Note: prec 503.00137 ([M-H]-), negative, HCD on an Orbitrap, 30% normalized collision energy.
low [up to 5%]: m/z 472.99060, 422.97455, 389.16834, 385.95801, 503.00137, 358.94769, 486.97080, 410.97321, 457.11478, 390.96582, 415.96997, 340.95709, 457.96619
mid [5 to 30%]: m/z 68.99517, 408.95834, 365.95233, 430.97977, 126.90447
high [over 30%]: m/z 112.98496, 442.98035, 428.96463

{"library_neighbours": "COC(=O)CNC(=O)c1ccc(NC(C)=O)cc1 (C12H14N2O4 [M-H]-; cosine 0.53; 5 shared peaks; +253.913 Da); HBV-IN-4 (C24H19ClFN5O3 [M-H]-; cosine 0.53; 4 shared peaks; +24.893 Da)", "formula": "C17H15F2IN4O4", "precursor_ion": "C17H14F2IN4O4-", "fragments": "472.99060 C16H12F2IN4O3-, 442.98035 C15H10F2IN4O2-, 430.97977 C17H9FIN4O-, 428.96463 C17H7FIN4O-, 126.90447 I-", "neutral_losses": "CH2O (formaldehyde) to 472.99060", "smiles": "Cn1c(=O)c(F)c(Nc2ccc(I)cc2F)c2c(=O)n(CC(O)CO)cnc21"}
